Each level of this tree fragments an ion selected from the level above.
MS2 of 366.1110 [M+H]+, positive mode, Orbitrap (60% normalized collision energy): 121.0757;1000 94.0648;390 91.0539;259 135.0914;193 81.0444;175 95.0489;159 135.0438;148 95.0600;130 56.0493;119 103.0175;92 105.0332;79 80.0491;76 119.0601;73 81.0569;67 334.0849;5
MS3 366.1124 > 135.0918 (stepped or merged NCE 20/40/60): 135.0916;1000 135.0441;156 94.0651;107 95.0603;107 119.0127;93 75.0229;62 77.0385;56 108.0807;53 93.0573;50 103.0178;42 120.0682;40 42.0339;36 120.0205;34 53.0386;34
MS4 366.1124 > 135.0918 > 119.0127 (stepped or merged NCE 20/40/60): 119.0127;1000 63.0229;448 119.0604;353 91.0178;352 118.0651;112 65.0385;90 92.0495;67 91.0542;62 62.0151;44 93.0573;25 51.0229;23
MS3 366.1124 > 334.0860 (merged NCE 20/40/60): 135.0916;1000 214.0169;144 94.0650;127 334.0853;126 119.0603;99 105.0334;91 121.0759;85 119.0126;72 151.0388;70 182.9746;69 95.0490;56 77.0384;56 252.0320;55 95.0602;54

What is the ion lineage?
C16H20N3O5S+ -(CH4O)-> C15H16N3O4S+
1. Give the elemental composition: C16H19N3O5S
2. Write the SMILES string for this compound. COC(=O)c1ccc(OC)c(S(=O)(=O)NC2CCn3nccc3C2)c1
